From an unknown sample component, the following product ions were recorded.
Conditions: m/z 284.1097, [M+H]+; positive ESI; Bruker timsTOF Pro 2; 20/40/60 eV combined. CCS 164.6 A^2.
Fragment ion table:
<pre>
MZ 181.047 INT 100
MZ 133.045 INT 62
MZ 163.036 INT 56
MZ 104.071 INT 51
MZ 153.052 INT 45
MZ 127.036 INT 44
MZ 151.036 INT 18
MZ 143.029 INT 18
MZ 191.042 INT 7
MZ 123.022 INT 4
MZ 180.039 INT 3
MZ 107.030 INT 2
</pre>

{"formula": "C14H15F2NO3", "groups": "carboxylic acid, amide, benzene ring, aryl fluoride", "smiles": "CCN(CC(=O)O)C(=O)C1CC1c1ccc(F)c(F)c1"}
